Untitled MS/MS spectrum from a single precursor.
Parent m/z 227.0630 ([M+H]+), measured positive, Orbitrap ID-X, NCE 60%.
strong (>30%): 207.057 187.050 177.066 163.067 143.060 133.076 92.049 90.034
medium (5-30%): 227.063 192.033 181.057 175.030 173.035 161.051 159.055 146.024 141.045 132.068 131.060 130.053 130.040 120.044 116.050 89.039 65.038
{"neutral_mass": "226.0554", "fragments": "207.057 C10H8FN2O2+, 187.050 C10H7N2O2+, 177.066 C9H9N2O2+, 163.067 C9H8FN2+, 159.055 C9H7N2O+, 143.060 C9H7N2+, 133.076 C8H9N2+, 131.060 C8H7N2+", "neutral_losses": "FH (hydrogen fluoride) to 207.057", "formula": "C10H8F2N2O2", "rdbe": "7", "groups": "carboxylic acid, benzene ring, imidazole", "smiles": "FC(F)c1nc2cc(C(=O)O)ccc2n1C", "name": "2-(difluoromethyl)-1-methyl-1H-1,3-benzodiazole-5-carboxylic acid"}
